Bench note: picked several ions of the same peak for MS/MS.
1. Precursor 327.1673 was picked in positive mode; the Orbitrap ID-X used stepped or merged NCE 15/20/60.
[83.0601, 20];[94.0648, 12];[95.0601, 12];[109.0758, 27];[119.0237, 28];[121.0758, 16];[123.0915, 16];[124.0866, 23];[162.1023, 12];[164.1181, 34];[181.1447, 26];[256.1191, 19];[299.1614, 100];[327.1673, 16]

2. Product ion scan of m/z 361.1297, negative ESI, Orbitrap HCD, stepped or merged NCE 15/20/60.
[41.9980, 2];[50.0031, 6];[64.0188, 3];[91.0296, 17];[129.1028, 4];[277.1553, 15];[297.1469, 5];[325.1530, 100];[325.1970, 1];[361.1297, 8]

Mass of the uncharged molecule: 326.1600 from 327.1673 as [M+H]+, 326.1603 from 361.1297 as [M+Cl]-.
Q: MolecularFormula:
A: C15H18N8O
Q: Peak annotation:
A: from the [M+Cl]- precursor, 325.1530 C15H17N8O-, 129.1028 C6H13N2O-, 91.0296 C5H3N2-, 64.0188 C4H2N-, 50.0031 C3N-
Q: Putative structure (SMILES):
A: CN1CC(NC(=O)c2ccn3nnnc3c2)C(c2cncn2C)C1
